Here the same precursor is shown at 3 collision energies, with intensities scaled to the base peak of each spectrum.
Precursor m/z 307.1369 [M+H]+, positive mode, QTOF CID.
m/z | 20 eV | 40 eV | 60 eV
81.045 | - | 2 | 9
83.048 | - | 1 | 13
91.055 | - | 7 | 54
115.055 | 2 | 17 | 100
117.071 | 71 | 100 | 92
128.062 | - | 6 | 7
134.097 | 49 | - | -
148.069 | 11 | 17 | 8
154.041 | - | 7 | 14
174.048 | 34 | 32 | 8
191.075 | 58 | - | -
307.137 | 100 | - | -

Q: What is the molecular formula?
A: C15H16F2N4O
Q: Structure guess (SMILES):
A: O=C(Nc1ccn(CC(F)F)n1)NC1Cc2ccccc2C1
